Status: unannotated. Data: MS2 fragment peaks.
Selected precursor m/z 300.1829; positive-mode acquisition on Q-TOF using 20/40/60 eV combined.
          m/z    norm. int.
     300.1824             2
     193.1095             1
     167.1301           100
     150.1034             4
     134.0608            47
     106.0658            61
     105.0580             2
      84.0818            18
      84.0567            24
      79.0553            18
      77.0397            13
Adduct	[M+H]+
Neutral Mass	299.1746
Precursor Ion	C16H22N5O+
Fragments	167.1301 C8H15N4+; 134.0608 C8H8NO+; 106.0658 C7H8N+
Diagnostic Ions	84.0818 = tetrahydropyridinium (piperidine type)
Formula	C16H21N5O
Rdbe	9
Groups	amide; piperidine
Smiles	Cc1nc(C2CCCCN2C(=O)c2cc[nH]c2C2CC2)n[nH]1
